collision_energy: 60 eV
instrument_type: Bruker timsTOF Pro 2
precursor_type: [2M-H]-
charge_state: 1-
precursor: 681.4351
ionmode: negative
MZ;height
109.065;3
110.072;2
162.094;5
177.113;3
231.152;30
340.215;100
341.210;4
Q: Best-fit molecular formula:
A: C19H27N5O
Q: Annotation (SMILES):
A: CCc1nc(CN2CCN(C(=O)c3ccc(C(C)C)cc3)CC2)n[nH]1
